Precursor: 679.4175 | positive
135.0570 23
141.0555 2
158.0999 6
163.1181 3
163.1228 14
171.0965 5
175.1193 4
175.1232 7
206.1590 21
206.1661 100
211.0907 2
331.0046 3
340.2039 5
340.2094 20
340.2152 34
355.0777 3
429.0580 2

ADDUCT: [2M+H]+
FORMULA: C19H25N5O
FRAGMENTS: 340.2152 C19H26N5O+, 206.1661 C12H20N3+, 175.1232 C11H15N2+, 163.1228 C10H15N2+, 135.0570 C7H7N2O+
SMILES: C(C1CCN(C)C1c1cccnc1)N(C)C(=O)Nc1ccc(C)nc1
NAME: 3-methyl-3-{[(2R,3S)-1-methyl-2-(pyridin-3-yl)pyrrolidin-3-yl]methyl}-1-(6-methylpyridin-3-yl)urea
INSTRUMENT: Bruker timsTOF Pro 2
COLLISION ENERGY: 20/40/60 eV combined
CCS: 250.6
